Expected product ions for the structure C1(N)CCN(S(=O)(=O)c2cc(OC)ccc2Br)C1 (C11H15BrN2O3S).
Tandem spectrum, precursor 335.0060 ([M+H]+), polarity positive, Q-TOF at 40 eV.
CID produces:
strong (>30%): 169.9365 [C6H3BrO+] 184.9606 [C7H6BrO+]
medium (5-30%): 78.0467 [C6H6+] 154.9492 [C6H4Br+]
weak (<5%): 85.0760 [C4H9N2+] 186.9634 212.9655 248.9240 [C7H6BrO3S+]
CCS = 166.9
